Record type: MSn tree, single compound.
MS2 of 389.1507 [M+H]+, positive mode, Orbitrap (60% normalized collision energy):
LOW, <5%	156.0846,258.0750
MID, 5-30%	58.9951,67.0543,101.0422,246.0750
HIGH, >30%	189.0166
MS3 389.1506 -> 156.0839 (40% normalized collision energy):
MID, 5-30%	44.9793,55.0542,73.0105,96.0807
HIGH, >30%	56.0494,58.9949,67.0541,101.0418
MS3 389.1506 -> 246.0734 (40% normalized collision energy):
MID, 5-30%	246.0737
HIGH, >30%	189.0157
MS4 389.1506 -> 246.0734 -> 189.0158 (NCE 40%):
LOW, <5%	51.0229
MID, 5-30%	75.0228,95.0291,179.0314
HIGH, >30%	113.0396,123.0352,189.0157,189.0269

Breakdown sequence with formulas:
C18H24F3N2O2S+ -(C10H10F3NO2)-> C8H14NS+
C18H24F3N2O2S+ -(C7H13NS)-> C11H11F3NO2+ -(C3H7N)-> C8H4F3O2+
Formula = C18H23F3N2O2S
Smiles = O=C(c1ccc(OC(F)(F)F)cc1)N1CCCN(C2CCSCC2)CC1
